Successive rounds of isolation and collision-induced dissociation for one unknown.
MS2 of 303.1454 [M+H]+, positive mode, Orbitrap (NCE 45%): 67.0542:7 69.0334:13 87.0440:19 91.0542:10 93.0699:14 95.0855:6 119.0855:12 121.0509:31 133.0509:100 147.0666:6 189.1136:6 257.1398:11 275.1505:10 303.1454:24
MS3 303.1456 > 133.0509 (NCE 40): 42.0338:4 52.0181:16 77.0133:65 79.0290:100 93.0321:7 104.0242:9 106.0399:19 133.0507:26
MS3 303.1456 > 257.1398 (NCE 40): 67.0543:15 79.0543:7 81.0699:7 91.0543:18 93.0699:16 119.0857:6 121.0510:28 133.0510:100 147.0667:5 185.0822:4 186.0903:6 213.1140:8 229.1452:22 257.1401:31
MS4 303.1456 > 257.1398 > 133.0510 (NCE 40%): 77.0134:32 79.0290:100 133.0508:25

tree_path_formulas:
C15H19N4O3+ -(C9H14O3)-> C6H5N4+
C15H19N4O3+ -(CH2O2)-> C14H17N4O+ -(C8H12O)-> C6H5N4+
Question: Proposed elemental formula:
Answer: C15H18N4O3
Question: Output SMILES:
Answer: N#Cc1cncnc1N1CCC(C2CCC(C(=O)O)O2)CC1
